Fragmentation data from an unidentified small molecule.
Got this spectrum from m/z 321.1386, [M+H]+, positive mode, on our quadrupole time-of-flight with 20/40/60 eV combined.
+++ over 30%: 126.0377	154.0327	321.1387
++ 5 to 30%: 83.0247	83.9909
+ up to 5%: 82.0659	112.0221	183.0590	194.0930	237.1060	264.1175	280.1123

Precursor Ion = C15H21N4O2S+
Fragments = 154.0327 C7H8NOS+, 126.0377 C6H8NS+, 83.9909 C3H2NS+
Formula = C15H20N4O2S
Rdbe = 8
Smiles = Cc1noc(C2CCN(C(=O)c3cnc(C(C)C)s3)CC2)n1
